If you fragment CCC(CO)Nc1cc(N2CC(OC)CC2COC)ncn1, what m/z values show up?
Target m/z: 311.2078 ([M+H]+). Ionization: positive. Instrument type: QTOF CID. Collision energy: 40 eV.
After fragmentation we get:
207.125	100	C10H15N4O+
239.151	86	C11H19N4O2+
279.183	71	C14H23N4O2+
175.099	48	C9H11N4+
223.120	40	C10H15N4O2+
247.156	37	C13H19N4O+
311.208	37	C15H27N4O3+
180.114	24	C9H14N3O+
135.067	16	C6H7N4+
167.094	15	C7H11N4O+
136.075	14
233.141	13	C12H17N4O+
